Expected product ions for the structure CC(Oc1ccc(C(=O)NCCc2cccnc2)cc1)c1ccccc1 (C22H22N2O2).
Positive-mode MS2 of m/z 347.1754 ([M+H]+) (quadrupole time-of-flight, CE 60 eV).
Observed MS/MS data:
106.065 100
121.029 13
78.034 10
77.038 8
93.057 8
79.054 5
105.070 3
93.034 2
80.051 2
Collision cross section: 193.0
